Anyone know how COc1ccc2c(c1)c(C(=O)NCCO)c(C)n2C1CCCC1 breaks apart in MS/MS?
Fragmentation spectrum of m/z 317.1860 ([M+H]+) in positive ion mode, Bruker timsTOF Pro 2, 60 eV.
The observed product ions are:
Intense (30-100%) | 117.0580,145.0537,147.0692,173.0481,188.0717
Moderate (5-30%) | 132.0460,160.0764,162.0924
